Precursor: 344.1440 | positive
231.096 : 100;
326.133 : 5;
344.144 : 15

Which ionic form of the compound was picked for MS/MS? [M+H]+. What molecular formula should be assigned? C18H21N3O2S. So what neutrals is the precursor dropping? H2O (water) to 326.133. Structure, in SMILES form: s1cc(-c2ccc3c(c2)CCCC3)nc1NC(=O)C(C)NC(C)=O. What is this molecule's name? 2-acetamido-N-[4-(5,6,7,8-tetrahydronaphthalen-2-yl)-1,3-thiazol-2-yl]propanamide. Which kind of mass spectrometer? Bruker timsTOF Pro 2. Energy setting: 20 eV.
